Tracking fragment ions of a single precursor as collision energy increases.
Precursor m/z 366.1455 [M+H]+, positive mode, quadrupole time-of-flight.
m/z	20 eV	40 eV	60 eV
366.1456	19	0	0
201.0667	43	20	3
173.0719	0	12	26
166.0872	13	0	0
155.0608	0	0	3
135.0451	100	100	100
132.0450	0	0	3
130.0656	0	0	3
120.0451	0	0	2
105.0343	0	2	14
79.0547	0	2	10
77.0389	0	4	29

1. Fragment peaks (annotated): 201.0667 C11H9N2O2+; 173.0719 C10H9N2O+; 166.0872 C9H12NO2+; 135.0451 C8H7O2+; 105.0343 C7H5O+; 79.0547 C6H7+; 77.0389 C6H5+
2. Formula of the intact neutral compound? C20H19N3O4
3. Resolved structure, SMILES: CN(Cc1ccc2c(c1)OCO2)C(=O)CCc1nc2ccccc2c(=O)[nH]1
